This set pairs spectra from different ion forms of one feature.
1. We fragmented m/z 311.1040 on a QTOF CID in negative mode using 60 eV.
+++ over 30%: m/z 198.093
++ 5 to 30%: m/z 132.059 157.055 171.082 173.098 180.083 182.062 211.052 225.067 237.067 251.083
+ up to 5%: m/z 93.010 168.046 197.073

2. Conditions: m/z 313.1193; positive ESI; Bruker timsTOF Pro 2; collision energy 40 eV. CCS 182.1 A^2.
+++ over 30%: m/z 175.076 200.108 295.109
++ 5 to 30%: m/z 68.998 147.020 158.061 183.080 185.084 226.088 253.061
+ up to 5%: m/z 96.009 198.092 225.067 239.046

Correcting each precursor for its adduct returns 312.1113 from 311.1040 as [M-H]-; 312.1120 from 313.1193 as [M+H]+.
Q: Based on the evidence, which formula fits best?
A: C17H16N2O4
Q: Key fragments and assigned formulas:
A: from the [M+H]+ precursor, 295.109 C17H15N2O3+, 253.061 C14H9N2O3+, 239.046 C13H7N2O3+, 225.067 C13H9N2O2+, 147.020 C7H3N2O2+
Q: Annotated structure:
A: CC1(C)Cc2cc(C=Cc3ncc(C(=O)O)c(=O)[nH]3)ccc2O1
Q: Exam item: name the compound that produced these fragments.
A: 2-[2-(2,2-dimethyl-2,3-dihydro-1-benzofuran-5-yl)ethenyl]-6-oxo-1,6-dihydropyrimidine-5-carboxylic acid
